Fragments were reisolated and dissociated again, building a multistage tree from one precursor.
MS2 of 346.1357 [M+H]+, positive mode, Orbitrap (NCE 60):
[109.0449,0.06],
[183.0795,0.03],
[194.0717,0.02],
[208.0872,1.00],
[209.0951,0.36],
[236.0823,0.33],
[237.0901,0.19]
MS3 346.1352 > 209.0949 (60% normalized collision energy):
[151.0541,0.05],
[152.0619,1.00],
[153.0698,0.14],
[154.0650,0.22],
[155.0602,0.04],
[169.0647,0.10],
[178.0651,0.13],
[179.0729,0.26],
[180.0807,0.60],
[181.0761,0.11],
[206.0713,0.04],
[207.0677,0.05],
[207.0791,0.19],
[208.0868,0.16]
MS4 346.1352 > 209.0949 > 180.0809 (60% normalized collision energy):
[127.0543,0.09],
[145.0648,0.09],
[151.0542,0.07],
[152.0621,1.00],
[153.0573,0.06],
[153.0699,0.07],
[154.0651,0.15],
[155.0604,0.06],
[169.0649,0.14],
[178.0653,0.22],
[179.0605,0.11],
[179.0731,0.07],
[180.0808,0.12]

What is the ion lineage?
C21H17FN3O+ -(C8H6FO)-> C13H11N3+ -(HN2)-> C13H10N+
{"formula": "C21H16FN3O", "name": "LolCDE-IN-1", "smiles": "Fc1ccc(COc2cccc(-c3[nH]ncc3-c3ccncc3)c2)cc1"}
